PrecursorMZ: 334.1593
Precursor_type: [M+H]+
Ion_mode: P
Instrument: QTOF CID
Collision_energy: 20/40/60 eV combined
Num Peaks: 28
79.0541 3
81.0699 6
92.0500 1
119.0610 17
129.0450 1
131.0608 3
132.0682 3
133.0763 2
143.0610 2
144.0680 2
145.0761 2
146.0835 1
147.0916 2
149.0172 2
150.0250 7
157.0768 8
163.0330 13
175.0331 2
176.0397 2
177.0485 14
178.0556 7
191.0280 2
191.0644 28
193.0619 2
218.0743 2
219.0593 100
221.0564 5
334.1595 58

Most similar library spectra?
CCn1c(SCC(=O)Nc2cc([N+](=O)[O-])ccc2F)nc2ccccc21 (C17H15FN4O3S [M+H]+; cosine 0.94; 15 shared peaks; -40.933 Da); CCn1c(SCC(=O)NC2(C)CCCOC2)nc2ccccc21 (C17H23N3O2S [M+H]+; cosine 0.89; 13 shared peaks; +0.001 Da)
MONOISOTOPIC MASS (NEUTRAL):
333.1511
Formula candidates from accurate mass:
C13H26ClF2NO4 (+0.5 ppm), C8H25FN7O2PS (+2.4 ppm), C11H22F3N3O5 (+2.6 ppm), C17H23N3O2S (+2.8 ppm), C10H26ClFN5O2P (+7.1 ppm); 47 CHNOPSFCl formulas within 10 ppm
Composition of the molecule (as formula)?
C17H23N3O2S
Note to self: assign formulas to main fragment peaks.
219.0593 C11H11N2OS+, 191.0644 C10H11N2S+, 119.0610 C7H7N2+
Neutral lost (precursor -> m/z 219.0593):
C6H13NO
Report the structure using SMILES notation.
CCn1c(SCC(=O)NC2CCC(O)CC2)nc2ccccc21
